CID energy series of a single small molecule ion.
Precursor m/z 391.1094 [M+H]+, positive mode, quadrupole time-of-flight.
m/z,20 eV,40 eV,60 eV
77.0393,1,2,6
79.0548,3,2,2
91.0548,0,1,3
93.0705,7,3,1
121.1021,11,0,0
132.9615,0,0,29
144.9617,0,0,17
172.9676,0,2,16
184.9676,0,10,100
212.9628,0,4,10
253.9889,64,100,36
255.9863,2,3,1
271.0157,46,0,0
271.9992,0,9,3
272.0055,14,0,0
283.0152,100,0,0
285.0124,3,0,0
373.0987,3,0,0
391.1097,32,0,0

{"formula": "C19H20Cl2N4O", "smiles": "Cc1nc(C(=O)N2CC(C3CC3)C2C2CC2)nn1-c1c(Cl)cccc1Cl"}
